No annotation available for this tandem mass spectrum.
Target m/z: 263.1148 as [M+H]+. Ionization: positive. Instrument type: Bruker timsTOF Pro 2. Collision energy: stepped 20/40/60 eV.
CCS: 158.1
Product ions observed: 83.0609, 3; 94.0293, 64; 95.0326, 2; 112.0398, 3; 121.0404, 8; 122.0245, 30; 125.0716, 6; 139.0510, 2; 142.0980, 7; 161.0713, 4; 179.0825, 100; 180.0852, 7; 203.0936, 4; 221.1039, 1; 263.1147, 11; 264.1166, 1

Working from [M+H]+: M = 263.1148 - 1.0073 = 262.1075 Da.
Against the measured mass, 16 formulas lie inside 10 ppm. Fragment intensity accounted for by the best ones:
C9H15FN4O4 -0.8 ppm, 36%
C10H19N2O4P -2.7 ppm, 32%
C12H14N4O3 +3.6 ppm, 97%
C7H15ClN8O +6.8 ppm, 90%
C9H18N4O3S -9.3 ppm, 36%
Best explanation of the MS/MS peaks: C12H14N4O3 (+3.6 ppm, RDBE 8).
Key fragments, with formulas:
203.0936 C10H11N4O+, loss of C2H4O2
179.0825 C9H11N2O2+, loss of C3H4N2O
161.0713 C9H9N2O+, loss of C3H6N2O2
142.0980 C6H12N3O+, loss of C6H3NO2
125.0716 C6H9N2O+, loss of C6H6N2O2
122.0245 C6H4NO2+, loss of C6H11N3O
121.0404 C6H5N2O+, loss of C6H10N2O2
94.0293 C5H4NO+, loss of C7H11N3O2
For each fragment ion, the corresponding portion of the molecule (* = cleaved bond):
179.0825 *C(CC)NC(=O)c1ncccc1O
161.0713 *c1cccnc1C(=O)NC(*)CC
142.0980 *NC(CC)c1noc(C)n1
125.0716 *C(CC)c1noc(C)n1
Assigned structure CCC(NC(=O)c1ncccc1O)c1noc(C)n1; molecular formula C12H14N4O3.
